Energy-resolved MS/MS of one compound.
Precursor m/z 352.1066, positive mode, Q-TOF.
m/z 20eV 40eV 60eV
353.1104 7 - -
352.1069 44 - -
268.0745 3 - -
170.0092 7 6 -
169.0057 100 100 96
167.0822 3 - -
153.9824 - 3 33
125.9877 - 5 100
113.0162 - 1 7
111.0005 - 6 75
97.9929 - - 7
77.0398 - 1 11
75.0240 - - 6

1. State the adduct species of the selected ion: [M+H]+
2. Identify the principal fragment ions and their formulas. 169.0057 C8H6ClO2+, 111.0005 C6H4Cl+, 77.0398 C6H5+
3. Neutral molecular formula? C16H18ClN3O4
4. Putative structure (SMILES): COc1ccc(Cl)cc1C(=O)NCC1CCOC1c1nc(C)no1
